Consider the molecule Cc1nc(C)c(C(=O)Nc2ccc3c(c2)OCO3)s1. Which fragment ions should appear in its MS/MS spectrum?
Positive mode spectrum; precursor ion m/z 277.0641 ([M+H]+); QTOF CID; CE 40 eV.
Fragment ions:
tall, >30%: m/z 73.0106 / 114.0376
medium, 5-30%: m/z 70.9951 / 112.0218 / 116.0338 / 136.0397 / 140.0171 / 277.0656
short, <5%: m/z 75.0060 / 134.0242
Collision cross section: 161.1
